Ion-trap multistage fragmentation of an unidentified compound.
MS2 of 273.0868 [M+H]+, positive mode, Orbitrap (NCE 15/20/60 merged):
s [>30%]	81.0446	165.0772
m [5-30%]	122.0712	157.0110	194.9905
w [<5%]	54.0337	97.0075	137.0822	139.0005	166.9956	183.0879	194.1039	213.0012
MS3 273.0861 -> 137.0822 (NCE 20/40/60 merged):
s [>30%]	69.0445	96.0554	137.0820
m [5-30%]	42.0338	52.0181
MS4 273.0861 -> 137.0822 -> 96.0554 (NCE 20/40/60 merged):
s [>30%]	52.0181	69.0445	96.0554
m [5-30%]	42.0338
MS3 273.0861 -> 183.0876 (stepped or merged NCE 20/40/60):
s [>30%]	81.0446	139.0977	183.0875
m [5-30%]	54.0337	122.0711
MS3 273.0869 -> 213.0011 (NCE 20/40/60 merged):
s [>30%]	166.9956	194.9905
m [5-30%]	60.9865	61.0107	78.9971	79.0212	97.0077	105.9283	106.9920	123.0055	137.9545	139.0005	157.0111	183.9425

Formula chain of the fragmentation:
C9H14ClN6O2+ -(C3H5ClN2O2)-> C6H9N4+ -(C2H3N)-> C4H6N3+
{"formula": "C9H13ClN6O2", "smiles": "Cc1ncc(CNC(=O)N(CCCl)N=O)c(N)n1", "name": "Nimustine"}
